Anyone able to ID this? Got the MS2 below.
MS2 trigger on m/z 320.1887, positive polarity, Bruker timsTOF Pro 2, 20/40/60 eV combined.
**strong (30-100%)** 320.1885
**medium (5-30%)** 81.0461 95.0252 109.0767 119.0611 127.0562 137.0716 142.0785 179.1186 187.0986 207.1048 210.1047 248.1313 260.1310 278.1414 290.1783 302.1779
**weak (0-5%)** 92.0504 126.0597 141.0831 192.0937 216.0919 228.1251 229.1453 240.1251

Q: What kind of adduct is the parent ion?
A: [M+H]+
Q: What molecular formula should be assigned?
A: C16H22FN5O
Q: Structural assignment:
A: CCc1ncnc(NC2CCOC2c2ccnn2C(C)C)c1F
